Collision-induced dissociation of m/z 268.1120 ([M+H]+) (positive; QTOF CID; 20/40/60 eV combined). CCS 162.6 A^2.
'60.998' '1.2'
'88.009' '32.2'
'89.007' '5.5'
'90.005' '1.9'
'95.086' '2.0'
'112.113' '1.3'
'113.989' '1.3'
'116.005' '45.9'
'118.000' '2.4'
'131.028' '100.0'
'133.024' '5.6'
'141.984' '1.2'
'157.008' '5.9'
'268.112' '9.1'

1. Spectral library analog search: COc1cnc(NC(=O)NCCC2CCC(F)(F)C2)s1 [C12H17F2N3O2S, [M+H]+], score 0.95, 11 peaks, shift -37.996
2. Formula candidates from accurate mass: C10H11F2N7 (+1.2 ppm), C9H18FN3O3S (-2.1 ppm), C12H17N3O2S (+2.2 ppm), C10H19FNO4P (+4.3 ppm), C9H15F2N3O4 (+6.2 ppm); 19 CHNOPSFCl formulas within 10 ppm
3. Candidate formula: C12H17N3O2S
4. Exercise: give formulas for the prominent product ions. 157.008 C5H5N2O2S+; 131.028 C4H7N2OS+; 116.005 C3H4N2OS+; 88.009 C2H4N2S+
5. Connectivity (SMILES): COc1cnc(NC(=O)NCC2CC=CCC2)s1
